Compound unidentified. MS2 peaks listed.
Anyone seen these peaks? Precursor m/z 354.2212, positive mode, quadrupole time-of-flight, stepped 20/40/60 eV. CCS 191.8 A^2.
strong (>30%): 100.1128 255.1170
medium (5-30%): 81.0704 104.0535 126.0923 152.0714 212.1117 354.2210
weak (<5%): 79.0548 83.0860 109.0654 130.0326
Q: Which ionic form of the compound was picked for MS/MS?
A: [M+H]+
Q: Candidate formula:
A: C18H31N3O2S
Q: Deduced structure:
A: CC1CCN(C(=O)NC2CCC(C(=O)N3CCSCC3)CC2)CC1
